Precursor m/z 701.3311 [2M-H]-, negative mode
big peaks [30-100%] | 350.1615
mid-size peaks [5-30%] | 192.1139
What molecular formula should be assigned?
C19H21N5O2
Moieties:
amide, methoxy, nitrile, benzene ring, pyrrolidine
Proposed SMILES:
COCc1n[nH]c(C2CN(C(=O)c3ccc(C#N)cc3)CC2C2CC2)n1
Which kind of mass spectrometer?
Bruker timsTOF Pro 2
CE:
60 eV
CCS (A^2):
264.3
